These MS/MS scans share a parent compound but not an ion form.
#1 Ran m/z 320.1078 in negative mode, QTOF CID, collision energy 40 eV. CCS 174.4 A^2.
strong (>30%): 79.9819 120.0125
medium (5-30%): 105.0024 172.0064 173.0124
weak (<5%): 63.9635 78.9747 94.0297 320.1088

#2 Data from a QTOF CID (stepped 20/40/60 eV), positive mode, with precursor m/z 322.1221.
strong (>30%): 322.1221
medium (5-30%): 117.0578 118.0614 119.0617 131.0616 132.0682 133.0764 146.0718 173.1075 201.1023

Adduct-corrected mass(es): 321.1151 from 320.1078 as [M-H]-, 321.1148 from 322.1221 as [M+H]+.
1. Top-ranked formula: C15H19N3O3S
2. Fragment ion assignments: from the [M-H]- precursor, 172.0064 C6H6NO3S-, 120.0125 C3H6NO2S-, 105.0024 C3H5O2S-, 79.9819 H2NO2S-, 63.9635 O2S-
3. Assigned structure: O=C1CC(NS(=O)(=O)C2CC2)C(c2cccnc2)N1C1CC1
